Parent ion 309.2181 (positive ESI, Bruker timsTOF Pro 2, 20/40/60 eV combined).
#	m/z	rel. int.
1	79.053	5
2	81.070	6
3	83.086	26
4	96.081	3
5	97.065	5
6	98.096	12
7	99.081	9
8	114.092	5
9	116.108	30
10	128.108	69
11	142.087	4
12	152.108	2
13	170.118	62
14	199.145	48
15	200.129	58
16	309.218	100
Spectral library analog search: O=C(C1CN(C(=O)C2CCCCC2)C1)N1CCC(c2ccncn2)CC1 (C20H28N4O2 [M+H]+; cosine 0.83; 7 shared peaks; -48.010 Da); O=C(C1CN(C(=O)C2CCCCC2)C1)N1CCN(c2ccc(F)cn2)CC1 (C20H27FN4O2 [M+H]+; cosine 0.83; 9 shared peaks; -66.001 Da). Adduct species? [M+H]+. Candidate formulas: C17H28N2O3 (+2.7 ppm), C15H25FN6 (-5.4 ppm), C17H28F4 (-6.1 ppm), C14H32N2O3S (-8.2 ppm); 14 CHNOPSFCl formulas within 10 ppm. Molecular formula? C17H28N2O3. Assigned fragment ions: 199.145 C10H19N2O2+, 170.118 C9H16NO2+, 128.108 C7H14NO+. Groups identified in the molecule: amide, alcohol, pyrrolidine. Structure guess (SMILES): O=C(C1CN(C(=O)C2CCCCC2)C1)N1CCC(CCO)C1.
